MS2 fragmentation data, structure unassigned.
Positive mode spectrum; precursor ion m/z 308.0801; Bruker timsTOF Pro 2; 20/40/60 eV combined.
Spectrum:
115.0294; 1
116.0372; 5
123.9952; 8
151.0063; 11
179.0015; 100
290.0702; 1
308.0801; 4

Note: [M+H]+ assumed; M = 308.0801 - 1.0073 = 307.0728 Da.
Mass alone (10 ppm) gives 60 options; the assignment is C14H14ClN3O3, error +1.5 ppm, RDBE 9.
Main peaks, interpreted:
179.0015 C8H4ClN2O+, loss of C6H11NO2
151.0063 C7H4ClN2+, loss of C7H11NO3
116.0372 C7H4N2+, loss of C7H11ClNO3
Substructures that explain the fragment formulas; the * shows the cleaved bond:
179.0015 *C(=O)c1cnn2cccc(Cl)c12
151.0063 *c1cnn2cccc(Cl)c12
116.0372 *c1cccn2ncc(*)c12
Hence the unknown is O=C(O)C1CCCN(C(=O)c2cnn3cccc(Cl)c23)C1, corresponding to C14H14ClN3O3.
